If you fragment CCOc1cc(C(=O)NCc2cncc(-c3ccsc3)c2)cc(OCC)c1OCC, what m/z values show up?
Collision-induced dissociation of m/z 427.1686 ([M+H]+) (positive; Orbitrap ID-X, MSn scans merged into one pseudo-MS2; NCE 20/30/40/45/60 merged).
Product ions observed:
- Big peaks: 153.018 / 209.081 [C11H13O4+] / 427.168 [C23H27N2O4S+]
- Mid-size peaks: 79.018 / 174.037 [C10H8NS+] / 181.049 / 383.106 [C20H19N2O4S+]
